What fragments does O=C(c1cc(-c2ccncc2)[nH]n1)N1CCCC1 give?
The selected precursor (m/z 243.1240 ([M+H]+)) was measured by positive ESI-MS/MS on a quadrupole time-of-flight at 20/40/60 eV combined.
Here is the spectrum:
x=63.023 y=3; x=72.081 y=6; x=89.039 y=67; x=115.042 y=2
x=116.050 y=100; x=144.045 y=21; x=172.051 y=99; x=243.125 y=79
